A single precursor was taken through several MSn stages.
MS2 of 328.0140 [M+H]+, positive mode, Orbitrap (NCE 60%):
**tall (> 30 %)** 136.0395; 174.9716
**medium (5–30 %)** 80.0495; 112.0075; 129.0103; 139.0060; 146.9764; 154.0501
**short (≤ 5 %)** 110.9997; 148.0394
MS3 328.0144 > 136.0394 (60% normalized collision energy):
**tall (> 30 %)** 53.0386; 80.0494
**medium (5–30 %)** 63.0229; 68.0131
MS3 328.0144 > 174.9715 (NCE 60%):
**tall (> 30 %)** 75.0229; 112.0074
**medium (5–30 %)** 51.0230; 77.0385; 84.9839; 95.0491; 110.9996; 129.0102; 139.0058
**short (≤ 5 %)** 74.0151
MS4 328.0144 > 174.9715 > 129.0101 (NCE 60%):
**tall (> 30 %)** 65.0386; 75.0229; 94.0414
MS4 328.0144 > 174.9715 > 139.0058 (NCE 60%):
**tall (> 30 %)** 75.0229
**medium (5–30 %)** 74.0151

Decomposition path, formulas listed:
C14H12Cl2NO4+ -(C7H6Cl2O2)-> C7H6NO2+
C14H12Cl2NO4+ -(C7H7NO3)-> C7H5Cl2O+
{"formula": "C14H11Cl2NO4", "smiles": "O=C(O)c1ccc(NCc2cc(Cl)cc(Cl)c2O)cc1O"}
